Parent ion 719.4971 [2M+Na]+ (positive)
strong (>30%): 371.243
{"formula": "C19H32N4O2", "fragments": "371.243 C19H32N4NaO2+", "rdbe": "6", "instrument": "Bruker timsTOF Pro 2", "collision_energy": "stepped 20/40/60 eV", "ccs": "277.6"}
